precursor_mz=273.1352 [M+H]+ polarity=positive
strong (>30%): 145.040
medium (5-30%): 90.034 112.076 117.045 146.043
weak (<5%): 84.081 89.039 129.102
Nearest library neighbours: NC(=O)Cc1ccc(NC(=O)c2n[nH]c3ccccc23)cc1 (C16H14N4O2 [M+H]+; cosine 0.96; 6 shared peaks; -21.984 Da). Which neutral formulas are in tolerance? C9H19F3N4S (-1.2 ppm), C14H16N4O2 (+2.2 ppm), C14H24OS2 (+3.9 ppm), C8H18F2N4O4 (-6.2 ppm), C6H21ClN8S (-7.0 ppm); 19 CHNOPSFCl formulas within 10 ppm. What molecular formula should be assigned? C14H16N4O2. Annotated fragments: 145.040 C8H5N2O+; 117.045 C7H5N2+; 112.076 C6H10NO+; 90.034 C6H4N+; 84.081 C5H10N+. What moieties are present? amide; benzene ring; piperidine; pyrazole. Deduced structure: NC(=O)C1CCCN(C(=O)c2n[nH]c3ccccc23)C1. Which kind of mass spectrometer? Bruker timsTOF Pro 2. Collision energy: 40 eV. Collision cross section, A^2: 159.5.
